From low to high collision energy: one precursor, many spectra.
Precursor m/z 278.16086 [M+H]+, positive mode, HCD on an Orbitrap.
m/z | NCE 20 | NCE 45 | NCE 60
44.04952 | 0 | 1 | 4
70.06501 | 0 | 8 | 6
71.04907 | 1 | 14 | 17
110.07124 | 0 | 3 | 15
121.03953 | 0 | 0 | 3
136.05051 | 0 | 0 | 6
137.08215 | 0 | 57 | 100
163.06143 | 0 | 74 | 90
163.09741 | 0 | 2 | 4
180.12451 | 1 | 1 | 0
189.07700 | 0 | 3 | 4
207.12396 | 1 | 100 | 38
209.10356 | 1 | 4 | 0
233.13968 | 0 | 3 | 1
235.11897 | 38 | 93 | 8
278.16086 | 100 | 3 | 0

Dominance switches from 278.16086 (C13H20N5O2+) to 137.08215 (C6H9N4+) across the collision energy range.
Question: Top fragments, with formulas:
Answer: 235.11897 C11H15N4O2+, 207.12396 C10H15N4O+, 163.06143 C7H7N4O+, 137.08215 C6H9N4+, 71.04907 C4H7O+
Question: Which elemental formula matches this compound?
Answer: C13H19N5O2
Question: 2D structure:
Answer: O=C(Nc1cnc(N2CCNCC2)nc1)C1CCCO1
